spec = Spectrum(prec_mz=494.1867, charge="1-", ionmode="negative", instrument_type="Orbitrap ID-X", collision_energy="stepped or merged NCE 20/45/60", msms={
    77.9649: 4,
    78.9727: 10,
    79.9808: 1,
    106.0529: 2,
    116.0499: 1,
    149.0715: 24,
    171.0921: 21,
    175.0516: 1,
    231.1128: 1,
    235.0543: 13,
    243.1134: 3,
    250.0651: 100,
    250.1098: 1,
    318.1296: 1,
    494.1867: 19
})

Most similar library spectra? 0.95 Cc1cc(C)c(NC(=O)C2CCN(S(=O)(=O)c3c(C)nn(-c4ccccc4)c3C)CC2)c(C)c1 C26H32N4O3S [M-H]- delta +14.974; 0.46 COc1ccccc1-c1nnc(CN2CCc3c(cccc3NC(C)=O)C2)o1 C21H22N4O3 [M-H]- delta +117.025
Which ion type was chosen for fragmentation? [M-H]-
Theoretical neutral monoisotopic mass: 495.1940
Chemical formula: C25H29N5O4S
Write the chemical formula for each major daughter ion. 250.0651 C11H12N3O2S-; 235.0543 C11H11N2O2S-; 149.0715 C8H9N2O-; 78.9727 HNO2S-; 77.9649 NO2S-
List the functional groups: amide; sulfonamide; benzene ring; piperidine; pyrazole
Compound: 1-[(3,5-DIMETHYL-1-PHENYL-1H-PYRAZOL-4-YL)SULFONYL]-N-(4-ACETAMIDOPHENYL)PIPERIDINE-4-CARBOXAMIDE
Give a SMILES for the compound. CC(=O)Nc1ccc(NC(=O)C2CCN(S(=O)(=O)c3c(C)nn(-c4ccccc4)c3C)CC2)cc1
